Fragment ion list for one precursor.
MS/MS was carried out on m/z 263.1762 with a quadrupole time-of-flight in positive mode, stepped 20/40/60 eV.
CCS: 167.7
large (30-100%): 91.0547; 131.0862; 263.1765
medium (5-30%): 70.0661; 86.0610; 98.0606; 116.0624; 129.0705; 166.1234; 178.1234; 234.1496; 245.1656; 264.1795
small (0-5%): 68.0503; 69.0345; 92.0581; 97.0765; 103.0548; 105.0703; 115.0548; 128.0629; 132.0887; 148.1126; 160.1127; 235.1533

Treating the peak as [M+H]+ leaves a neutral of 263.1762 - 1.0073 = 262.1689 Da.
10 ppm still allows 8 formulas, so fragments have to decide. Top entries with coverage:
C12H23FN2O3 -1.3 ppm, 11%
C15H22N2O2 +3.0 ppm, 85%
C8H19FN8O +8.9 ppm, 56%
Formula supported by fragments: C15H22N2O2, +3.0 ppm, RDBE 6.
Diagnostic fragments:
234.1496 C14H20NO2+, loss of CH3N
178.1234 C11H16NO+, loss of C4H7NO
131.0862 C10H11+, loss of C5H12N2O2
98.0606 C5H8NO+, loss of C10H15NO
91.0547 C7H7+, loss of C8H16N2O2; benzyl/tropylium
Fragment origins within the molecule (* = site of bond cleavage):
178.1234 *CCC(CNC(*)=O)c1ccccc1
131.0862 *CCC(C*)c1ccccc1
98.0606 *C(=O)C1CCNC1
91.0547 *C(*)c1ccccc1
Formula C15H22N2O2 - structure O=C(NCC(CCO)c1ccccc1)C1CCNC1.
